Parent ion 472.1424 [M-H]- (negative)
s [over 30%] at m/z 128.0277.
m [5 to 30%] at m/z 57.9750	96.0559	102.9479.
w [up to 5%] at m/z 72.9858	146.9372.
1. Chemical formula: C23H22F3N5OS
2. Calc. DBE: 14
3. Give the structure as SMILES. CCc1nc2sc(C(c3ccc(F)c(F)c3)N3CCN(c4ccc(F)cc4)CC3)c(O)n2n1
4. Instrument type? Orbitrap ID-X
5. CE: NCE 60%
